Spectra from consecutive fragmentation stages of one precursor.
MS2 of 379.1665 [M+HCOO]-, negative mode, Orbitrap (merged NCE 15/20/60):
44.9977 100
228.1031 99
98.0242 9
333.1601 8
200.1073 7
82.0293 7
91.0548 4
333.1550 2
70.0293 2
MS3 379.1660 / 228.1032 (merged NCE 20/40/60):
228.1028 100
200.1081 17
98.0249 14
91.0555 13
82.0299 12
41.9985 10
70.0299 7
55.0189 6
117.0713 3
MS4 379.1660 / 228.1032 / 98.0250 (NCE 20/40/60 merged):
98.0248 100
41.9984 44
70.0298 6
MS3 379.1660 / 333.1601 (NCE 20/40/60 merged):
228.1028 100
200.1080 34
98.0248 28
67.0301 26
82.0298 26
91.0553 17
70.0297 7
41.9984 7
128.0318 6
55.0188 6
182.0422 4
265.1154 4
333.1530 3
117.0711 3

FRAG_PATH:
C22H23N2O4-, minus C8H9NO2 gives C14H14NO2-, minus C10H10 gives C4H4NO2-
C22H23N2O4-, minus CH2O2 gives C21H21N2O2-
Formula: C21H22N2O2. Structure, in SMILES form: c1cccc(N2CC(C(=O)NCC3CC3c3ccccc3)CC2=O)c1.
